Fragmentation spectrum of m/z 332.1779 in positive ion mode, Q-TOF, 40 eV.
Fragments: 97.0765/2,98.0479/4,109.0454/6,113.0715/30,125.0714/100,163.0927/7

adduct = [M+H]+
formula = C18H22FN3O2
smiles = COc1nn(C)cc1CNC(=O)C1(c2ccc(F)cc2)CCCC1
